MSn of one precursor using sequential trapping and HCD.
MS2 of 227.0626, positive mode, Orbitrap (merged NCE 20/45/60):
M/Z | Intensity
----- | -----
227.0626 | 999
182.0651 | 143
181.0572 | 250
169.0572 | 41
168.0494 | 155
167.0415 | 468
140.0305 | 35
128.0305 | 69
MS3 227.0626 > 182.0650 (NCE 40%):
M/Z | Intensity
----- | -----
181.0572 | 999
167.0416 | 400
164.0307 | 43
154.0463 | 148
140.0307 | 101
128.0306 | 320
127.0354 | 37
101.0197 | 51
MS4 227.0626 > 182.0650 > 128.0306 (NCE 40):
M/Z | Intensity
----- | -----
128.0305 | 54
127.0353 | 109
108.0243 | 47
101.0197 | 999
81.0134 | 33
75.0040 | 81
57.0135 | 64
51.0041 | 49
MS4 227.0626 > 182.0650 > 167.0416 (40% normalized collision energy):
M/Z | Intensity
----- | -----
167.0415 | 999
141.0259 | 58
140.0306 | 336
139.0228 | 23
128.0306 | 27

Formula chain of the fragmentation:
C10H9F2N2O2+ -(CHO2)-> C9H8F2N2+ -(CH3)-> C8H5F2N2+
{"adduct": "[M+H]+", "formula": "C10H8F2N2O2", "smiles": "c1(F)cc2nc(C)n(CC(=O)O)c2cc1F"}
